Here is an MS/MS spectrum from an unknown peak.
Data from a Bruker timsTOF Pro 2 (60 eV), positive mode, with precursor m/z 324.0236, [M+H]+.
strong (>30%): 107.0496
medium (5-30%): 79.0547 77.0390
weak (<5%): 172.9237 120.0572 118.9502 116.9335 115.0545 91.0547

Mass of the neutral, [M+H]+ basis: 324.0236 - 1.0073 = 323.0163 Da
Allowing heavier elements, C14H14BrNO3 fits at +1.9 ppm (RDBE 8).
Breaking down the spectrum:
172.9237 C5H2BrO2+, loss of C9H13NO
107.0496 C7H7O+, loss of C7H8BrNO2; hydroxybenzyl
79.0547 C6H7+, loss of C8H8BrNO3
77.0390 C6H5+, loss of C8H10BrNO3; phenyl
Candidate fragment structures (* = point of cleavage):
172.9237 *C(=O)c1coc(Br)c1
107.0496 *Cc1ccc(O)cc1
79.0547 *c1ccc(*)cc1
77.0390 *c1ccc(*)cc1
Our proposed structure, CC(Cc1ccc(O)cc1)NC(=O)c1coc(Br)c1, matches the formula C14H14BrNO3.
The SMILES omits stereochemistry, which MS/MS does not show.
